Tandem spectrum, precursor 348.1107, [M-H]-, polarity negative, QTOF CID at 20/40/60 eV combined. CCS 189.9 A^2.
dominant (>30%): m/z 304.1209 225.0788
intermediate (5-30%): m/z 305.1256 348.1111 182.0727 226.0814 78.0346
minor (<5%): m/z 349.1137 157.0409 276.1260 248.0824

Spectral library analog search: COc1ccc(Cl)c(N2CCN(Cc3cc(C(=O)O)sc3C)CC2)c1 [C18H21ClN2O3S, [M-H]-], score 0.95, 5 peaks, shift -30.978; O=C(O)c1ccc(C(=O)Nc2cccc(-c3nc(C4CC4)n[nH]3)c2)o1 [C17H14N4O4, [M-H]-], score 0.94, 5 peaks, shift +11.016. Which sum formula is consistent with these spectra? C18H15N5O3. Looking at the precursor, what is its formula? C18H14N5O3-. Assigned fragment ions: 304.1209 C17H14N5O-, 225.0788 C12H9N4O-, 182.0727 C11H8N3-, 78.0346 C5H4N-. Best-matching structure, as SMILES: O=C(Nc1cccc(-c2nc(C3CC3)n[nH]2)c1)c1ccnc(C(=O)O)c1.
